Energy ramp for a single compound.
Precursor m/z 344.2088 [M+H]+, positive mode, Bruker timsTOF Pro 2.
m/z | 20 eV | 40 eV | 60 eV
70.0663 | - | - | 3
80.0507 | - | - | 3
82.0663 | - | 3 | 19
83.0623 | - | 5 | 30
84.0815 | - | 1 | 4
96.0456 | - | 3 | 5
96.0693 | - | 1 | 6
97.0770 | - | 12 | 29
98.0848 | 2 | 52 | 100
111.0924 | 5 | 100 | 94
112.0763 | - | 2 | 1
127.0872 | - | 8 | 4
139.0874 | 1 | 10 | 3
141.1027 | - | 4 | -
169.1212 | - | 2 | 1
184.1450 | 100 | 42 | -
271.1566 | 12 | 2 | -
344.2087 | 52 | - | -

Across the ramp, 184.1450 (C9H18N3O+) is the base peak at the low end and 98.0848 (C5H10N2+) at the high end.
fragments: 271.1566 C15H19N4O+; 184.1450 C9H18N3O+; 111.0924 C6H11N2+; 98.0848 C5H10N2+; 97.0770 C5H9N2+; 83.0623 C4H7N2+; 82.0663 C5H8N+
formula: C18H25N5O2
smiles: CN(C)C(=O)CN1CCN(Cc2nnc(Cc3ccccc3)o2)CC1
